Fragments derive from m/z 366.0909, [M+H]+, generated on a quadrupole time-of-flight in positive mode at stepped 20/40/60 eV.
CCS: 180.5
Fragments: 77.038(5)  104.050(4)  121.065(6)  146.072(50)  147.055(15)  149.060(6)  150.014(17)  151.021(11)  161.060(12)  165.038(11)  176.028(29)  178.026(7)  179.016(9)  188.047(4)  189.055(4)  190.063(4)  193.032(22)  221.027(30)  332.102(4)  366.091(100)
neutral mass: 365.0834
precursor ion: C19H16N3O3S+
fragments: 221.027 C11H9O3S+, 193.032 C10H9O2S+, 179.016 C9H7O2S+, 176.028 C8H6N3S+, 165.038 C9H9OS+, 161.060 C10H9O2+, 149.060 C9H9O2+, 146.072 C8H8N3+
diagnostic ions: 77.038 = phenyl
formula: C19H15N3O3S
rdbe: 14
groups: methoxy, thioether, benzene ring
smiles: COc1ccc2c(CSc3nncn3-c3ccccc3)cc(=O)oc2c1
